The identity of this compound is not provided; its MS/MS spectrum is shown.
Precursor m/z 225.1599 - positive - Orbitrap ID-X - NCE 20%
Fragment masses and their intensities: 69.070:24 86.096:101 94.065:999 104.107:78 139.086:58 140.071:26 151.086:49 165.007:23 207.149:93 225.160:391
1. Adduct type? [M+H]+
2. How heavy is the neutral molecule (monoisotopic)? 224.1525
3. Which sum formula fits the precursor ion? C12H21N2O2+
4. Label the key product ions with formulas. 207.149 C12H19N2O+, 139.086 C7H11N2O+, 104.107 C5H14NO+, 94.065 C6H8N+, 86.096 C5H12N+
5. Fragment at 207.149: C12H19N2O+
6. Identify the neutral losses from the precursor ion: H2O (water) to 207.149
7. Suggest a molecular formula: C12H20N2O2
8. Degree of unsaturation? 4
9. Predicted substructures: amide; alcohol
10. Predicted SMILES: CC(C)C(CO)NC(=O)C(C)n1cccc1
